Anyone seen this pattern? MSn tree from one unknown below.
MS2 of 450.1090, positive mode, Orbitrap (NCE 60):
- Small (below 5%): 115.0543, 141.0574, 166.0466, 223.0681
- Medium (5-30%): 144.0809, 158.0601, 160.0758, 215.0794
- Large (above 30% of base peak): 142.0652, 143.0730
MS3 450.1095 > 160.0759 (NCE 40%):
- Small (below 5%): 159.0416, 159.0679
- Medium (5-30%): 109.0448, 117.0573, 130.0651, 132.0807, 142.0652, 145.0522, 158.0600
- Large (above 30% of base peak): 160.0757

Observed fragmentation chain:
C21H19F3N3O3S+ -(C11H9F3N2O2S)-> C10H10NO+
1. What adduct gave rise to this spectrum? [M+H]+
2. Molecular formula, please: C21H18F3N3O3S
3. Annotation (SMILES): C(F)(F)(F)c1ccc(C2C(=O)NCCN2S(=O)(=O)c2c(C)ccc3ncccc23)cc1
